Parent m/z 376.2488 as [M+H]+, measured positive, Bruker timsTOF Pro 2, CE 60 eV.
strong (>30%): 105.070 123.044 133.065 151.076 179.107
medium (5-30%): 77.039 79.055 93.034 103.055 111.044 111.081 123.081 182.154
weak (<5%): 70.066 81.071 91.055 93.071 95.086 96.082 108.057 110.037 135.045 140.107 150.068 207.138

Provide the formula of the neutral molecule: C22H33NO4. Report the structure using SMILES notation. CCOc1ccc(C(C)(C)C(=O)N2CCC3(CCCOC3)C2)cc1OCC.
